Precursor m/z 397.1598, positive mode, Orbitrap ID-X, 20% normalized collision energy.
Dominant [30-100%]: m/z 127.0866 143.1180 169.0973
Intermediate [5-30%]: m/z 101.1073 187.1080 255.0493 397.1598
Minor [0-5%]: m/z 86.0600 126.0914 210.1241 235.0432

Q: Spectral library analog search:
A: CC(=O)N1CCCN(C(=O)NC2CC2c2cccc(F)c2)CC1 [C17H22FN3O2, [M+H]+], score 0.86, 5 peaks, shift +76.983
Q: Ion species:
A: [M+H]+
Q: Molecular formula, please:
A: C17H19F3N6O2
Q: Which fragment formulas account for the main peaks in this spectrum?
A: 255.0493 C10H6F3N4O+; 169.0973 C8H13N2O2+; 143.1180 C7H15N2O+; 127.0866 C6H11N2O+; 101.1073 C5H13N2+
Q: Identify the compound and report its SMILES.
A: CC(=O)N1CCN(C(=O)Nc2ccn(-c3ncccc3C(F)(F)F)n2)C(C)C1
Q: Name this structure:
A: 4-acetyl-2-methyl-N-{1-[3-(trifluoromethyl)pyridin-2-yl]-1H-pyrazol-3-yl}piperazine-1-carboxamide
